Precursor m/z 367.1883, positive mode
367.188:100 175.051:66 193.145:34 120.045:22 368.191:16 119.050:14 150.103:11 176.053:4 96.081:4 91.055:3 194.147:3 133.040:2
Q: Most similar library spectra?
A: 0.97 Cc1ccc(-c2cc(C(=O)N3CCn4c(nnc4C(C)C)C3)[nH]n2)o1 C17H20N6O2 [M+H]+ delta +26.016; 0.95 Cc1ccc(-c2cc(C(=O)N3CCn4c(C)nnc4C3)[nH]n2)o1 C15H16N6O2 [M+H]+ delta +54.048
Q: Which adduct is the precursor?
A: [M+H]+
Q: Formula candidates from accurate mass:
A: C13H28Cl2N8 (-1.0 ppm), C19H22N6O2 (+1.6 ppm), C17H32FO3PS (+4.5 ppm), C11H27ClN10S (-5.2 ppm), C17H21F3N6 (+8.3 ppm); 60 CHNOPSFCl formulas within 10 ppm
Q: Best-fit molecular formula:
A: C19H22N6O2
Q: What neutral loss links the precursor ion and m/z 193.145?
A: C9H6N2O2
Q: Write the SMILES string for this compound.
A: Cc1ccc(-c2cc(C(=O)N3CCn4c(nnc4C4CCCC4)C3)[nH]n2)o1
Q: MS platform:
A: Bruker timsTOF Pro 2
Q: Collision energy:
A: 20/40/60 eV combined
Q: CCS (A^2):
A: 199.0
